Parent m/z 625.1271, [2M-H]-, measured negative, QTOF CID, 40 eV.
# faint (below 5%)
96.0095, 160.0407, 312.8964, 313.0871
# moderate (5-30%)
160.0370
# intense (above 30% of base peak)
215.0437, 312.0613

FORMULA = C13H10F3N3O3
SMILES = O=C(Cn1[nH]c(=O)ccc1=O)Nc1cccc(C(F)(F)F)c1
